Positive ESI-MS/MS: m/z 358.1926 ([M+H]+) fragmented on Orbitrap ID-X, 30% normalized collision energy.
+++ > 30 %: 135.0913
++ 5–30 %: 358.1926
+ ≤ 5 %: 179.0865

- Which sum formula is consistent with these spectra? C20H24FN3O2
- Structure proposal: Cn1cc2c(n1)CCCC2NC(=O)C1(c2cccc(F)c2)CCOCC1
- Identified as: 4-(3-fluorophenyl)-N-(2-methyl-4,5,6,7-tetrahydro-2H-indazol-4-yl)oxane-4-carboxamide
